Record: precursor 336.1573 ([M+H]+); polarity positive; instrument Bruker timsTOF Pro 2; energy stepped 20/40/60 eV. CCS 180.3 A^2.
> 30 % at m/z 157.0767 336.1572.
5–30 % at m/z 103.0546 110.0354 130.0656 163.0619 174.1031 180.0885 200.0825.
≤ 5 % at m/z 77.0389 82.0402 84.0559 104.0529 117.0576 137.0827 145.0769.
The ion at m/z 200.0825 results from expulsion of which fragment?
C6H8N4
Formula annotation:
C17H17N7O
What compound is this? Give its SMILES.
N#CCCn1ccc(NC(=O)NCc2ncc(-c3ccccc3)[nH]2)n1
